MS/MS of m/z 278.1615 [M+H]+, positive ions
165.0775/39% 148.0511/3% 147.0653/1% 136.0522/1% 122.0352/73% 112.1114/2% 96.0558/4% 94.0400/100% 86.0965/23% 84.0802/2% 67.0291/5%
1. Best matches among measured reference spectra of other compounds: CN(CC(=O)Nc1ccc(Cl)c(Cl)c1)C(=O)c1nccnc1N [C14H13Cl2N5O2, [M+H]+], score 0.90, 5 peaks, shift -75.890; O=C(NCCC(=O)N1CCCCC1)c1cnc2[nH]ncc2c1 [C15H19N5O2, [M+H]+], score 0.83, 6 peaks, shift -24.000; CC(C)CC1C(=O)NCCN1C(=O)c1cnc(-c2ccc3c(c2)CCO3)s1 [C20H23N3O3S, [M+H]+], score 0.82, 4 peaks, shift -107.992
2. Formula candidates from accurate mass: C13H19N5O2 (+1.3 ppm), C13H27NOS2 (+2.9 ppm), C8H20ClN9 (+4.3 ppm), C12H24ClN3O2 (-5.3 ppm), C12H23NO6 (+6.1 ppm); 8 CHNOPSFCl formulas within 10 ppm
3. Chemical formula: C13H19N5O2
4. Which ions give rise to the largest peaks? 165.0775 C7H9N4O+, 122.0352 C5H4N3O+, 96.0558 C4H6N3+, 94.0400 C4H4N3+, 86.0965 C5H12N+, 67.0291 C3H3N2+
5. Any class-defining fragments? 84.0802 = tetrahydropyridinium (piperidine type)
6. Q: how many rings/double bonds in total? 7
7. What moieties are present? amide, piperidine
8. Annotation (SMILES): CC(NC(=O)c1nccnc1N)C(=O)N1CCCCC1
9. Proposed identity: 3-amino-N-[(2S)-1-oxo-1-(piperidin-1-yl)propan-2-yl]pyrazine-2-carboxamide
10. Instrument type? Bruker timsTOF Pro 2
11. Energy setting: 40 eV
12. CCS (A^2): 174.2
